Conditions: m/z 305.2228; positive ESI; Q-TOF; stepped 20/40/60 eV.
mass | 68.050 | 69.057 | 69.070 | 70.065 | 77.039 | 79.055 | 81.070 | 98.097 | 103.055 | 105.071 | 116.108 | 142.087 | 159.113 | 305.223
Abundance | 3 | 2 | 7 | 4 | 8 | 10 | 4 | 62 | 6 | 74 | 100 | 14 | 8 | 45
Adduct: [M+H]+
Formula: C18H28N2O2
Smiles: CCC(Cc1ccc(C)cc1)NC(=O)N1CCC(C(C)O)C1
